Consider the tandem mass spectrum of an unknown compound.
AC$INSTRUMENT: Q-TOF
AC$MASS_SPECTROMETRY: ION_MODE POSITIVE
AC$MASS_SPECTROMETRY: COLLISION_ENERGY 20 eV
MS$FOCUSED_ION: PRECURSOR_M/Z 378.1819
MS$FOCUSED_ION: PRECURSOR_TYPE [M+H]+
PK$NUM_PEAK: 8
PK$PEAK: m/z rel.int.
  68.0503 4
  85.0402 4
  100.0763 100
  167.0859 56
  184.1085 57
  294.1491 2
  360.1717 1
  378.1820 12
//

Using [M+H]+, the arithmetic 378.1819 - 1.0073 gives 377.1746 Da for M.
Of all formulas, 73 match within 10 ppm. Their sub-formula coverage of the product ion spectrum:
C15H23N9OS 0.0 ppm, 100%
C22H23N3O3 +1.8 ppm, 100%
C12H21F2N9O3 +2.9 ppm, 100%
C10H23F4N9S +3.4 ppm, 100%
C17H24ClN7O +4.1 ppm, 100%
Tie-break: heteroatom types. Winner C22H23N3O3 (+1.8 ppm, RDBE 13); runner-up C15H23N9OS needs more element kinds.
Fragment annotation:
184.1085 C8H14N3O2+, loss of C14H10O
167.0859 C13H11+, loss of C9H13N3O3
100.0763 C5H10NO+, loss of C17H14N2O2
85.0402 C3H5N2O+, loss of C19H19NO2
68.0503 C4H6N+, loss of C18H18N2O3
Identified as 1-[(2R,4S)-4-methoxy-2-(5-methyl-1,3,4-oxadiazol-2-yl)pyrrolidin-1-yl]-2,2-diphenylethan-1-one (C22H23N3O3); SMILES: COC1CC(c2nnc(C)o2)N(C(=O)C(c2ccccc2)c2ccccc2)C1
